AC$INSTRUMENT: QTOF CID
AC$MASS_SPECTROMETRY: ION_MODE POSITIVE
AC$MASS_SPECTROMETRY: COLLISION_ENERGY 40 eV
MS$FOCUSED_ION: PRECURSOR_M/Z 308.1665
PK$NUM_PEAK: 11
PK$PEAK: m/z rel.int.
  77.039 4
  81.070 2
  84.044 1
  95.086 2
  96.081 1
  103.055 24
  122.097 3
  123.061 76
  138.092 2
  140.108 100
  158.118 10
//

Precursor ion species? [M+H]+
Molecular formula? C17H22FNO3
Parent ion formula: C17H23FNO3+
Top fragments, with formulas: 140.108 C8H14NO+; 123.061 C8H8F+; 103.055 C8H7+
Do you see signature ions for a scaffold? 77.039 = phenyl
Putative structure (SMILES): CC(C(=O)N1CCCCC1CCC(=O)O)c1ccccc1F
State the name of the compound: 3-{1-[2-(2-fluorophenyl)propanoyl]piperidin-2-yl}propanoic acid
